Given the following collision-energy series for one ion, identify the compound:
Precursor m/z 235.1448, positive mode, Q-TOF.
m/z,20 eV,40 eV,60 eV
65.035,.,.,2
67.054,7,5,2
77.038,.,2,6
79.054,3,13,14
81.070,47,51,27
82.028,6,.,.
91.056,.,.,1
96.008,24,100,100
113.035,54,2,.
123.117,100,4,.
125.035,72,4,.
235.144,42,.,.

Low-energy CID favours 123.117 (C9H15+), whereas high-energy CID favours 96.008 (C4H2NO2+).
1. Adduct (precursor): [M+H-H2O]+
2. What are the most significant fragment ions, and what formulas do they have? 125.035 C5H5N2O2+, 123.117 C9H15+, 113.035 C4H5N2O2+, 96.008 C4H2NO2+, 81.070 C6H9+, 79.054 C6H7+
3. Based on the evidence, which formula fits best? C13H20N2O3
4. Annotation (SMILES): CC(O)(CNC(=O)c1ccon1)C1CCCCC1
